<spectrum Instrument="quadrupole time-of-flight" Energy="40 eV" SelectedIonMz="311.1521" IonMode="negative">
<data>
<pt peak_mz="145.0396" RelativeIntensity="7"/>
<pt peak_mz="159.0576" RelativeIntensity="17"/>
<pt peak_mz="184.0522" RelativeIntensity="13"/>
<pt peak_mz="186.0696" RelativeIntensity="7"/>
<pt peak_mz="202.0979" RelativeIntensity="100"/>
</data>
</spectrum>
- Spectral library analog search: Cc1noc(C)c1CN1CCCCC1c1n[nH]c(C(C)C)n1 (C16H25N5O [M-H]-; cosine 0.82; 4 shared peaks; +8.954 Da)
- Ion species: [M-H]-
- Formula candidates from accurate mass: C17H20N4O2 (+2.4 ppm), C15H25N2O3P (-2.9 ppm), C14H24ClF3N2 (+4.4 ppm), C11H22F2N4O4 (-4.9 ppm), C12H18F2N8 (-9.2 ppm); 32 CHNOPSFCl formulas within 10 ppm
- Proposed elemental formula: C17H20N4O2
- From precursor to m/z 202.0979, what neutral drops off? C6H7NO
- Moieties: tertiary amine; benzene ring; pyrimidine
- Structure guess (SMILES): CCN(Cc1nc2ccccc2c(=O)[nH]1)Cc1c(C)noc1C
- Identified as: 2-({[(3,5-dimethyl-1,2-oxazol-4-yl)methyl](ethyl)amino}methyl)-3,4-dihydroquinazolin-4-one
